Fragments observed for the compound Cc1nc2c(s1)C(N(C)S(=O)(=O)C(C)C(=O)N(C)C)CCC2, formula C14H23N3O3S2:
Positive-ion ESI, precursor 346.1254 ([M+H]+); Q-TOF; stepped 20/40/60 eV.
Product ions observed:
99.0689 17
152.0538 100
171.9680 15
211.1077 3
285.0742 13
